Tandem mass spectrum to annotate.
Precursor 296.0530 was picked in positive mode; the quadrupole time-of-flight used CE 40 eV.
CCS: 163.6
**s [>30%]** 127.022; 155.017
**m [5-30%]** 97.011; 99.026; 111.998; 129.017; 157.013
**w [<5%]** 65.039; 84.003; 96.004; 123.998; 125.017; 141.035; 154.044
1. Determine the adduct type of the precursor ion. [M+H]+
2. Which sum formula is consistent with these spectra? C12H13N3O2S2
3. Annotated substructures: ester, methoxy, thioether, thiophene
4. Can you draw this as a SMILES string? COC(=O)c1ccc(CSc2nnc(C3CC3)[nH]2)s1
